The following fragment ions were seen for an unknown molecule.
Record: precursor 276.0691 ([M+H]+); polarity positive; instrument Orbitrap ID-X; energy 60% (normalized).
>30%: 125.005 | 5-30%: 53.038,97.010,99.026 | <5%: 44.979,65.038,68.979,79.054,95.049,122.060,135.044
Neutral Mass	275.0616
Precursor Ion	C14H14NO3S+
Fragments	125.005 C6H5OS+; 99.026 C5H7S+; 97.010 C5H5S+
Formula	C14H13NO3S
Rdbe	9
Groups	carboxylic acid, amide, benzene ring, thiophene
Smiles	Cc1cc(NC(=O)c2cscc2C)ccc1C(=O)O
